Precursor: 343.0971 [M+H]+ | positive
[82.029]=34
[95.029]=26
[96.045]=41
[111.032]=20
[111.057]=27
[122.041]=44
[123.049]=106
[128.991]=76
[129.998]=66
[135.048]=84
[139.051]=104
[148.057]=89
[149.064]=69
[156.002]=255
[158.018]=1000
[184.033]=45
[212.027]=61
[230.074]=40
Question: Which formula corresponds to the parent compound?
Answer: C14H16ClFN4O3
Question: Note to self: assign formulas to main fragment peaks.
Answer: 158.018 C7H6ClFN+, 156.002 C7H4ClFN+, 148.057 C9H7FN+, 135.048 C8H6FN+, 128.991 C6H3ClF+
Question: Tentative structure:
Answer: CNC(=O)CNC(=O)NC1CCN(c2ccc(F)c(Cl)c2)C1=O
Question: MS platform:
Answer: Bruker timsTOF Pro 2
Question: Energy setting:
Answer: 60 eV
Question: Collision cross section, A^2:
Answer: 175.8
